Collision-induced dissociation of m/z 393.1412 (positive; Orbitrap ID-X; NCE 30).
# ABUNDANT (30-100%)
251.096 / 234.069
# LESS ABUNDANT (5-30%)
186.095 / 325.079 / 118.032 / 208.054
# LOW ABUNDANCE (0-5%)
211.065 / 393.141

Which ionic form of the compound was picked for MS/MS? [M+H]+. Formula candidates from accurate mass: C18H24N4O2S2 (-0.4 ppm), C23H18F2N2O2 (+0.7 ppm), C25H22ClFO (-1.0 ppm), C12H27Cl2FN6OS (+2.8 ppm), C11H22F2N4O9 (-4.0 ppm); 75 CHNOPSFCl formulas within 5 ppm. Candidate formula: C18H24N4O2S2. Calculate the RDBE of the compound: 9. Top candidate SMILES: O=C(CSC1CCCC1)NCCn1nc(-c2cccs2)n(C2CC2)c1=O.
